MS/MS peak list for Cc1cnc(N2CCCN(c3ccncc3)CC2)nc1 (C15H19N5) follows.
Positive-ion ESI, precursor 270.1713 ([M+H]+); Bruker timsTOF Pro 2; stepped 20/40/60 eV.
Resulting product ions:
x:93.045 rel:141 | x:107.061 rel:199 | x:122.072 rel:233 | x:133.077 rel:136 | x:135.092 rel:108 | x:148.088 rel:140 | x:150.103 rel:189 | x:270.172 rel:1000
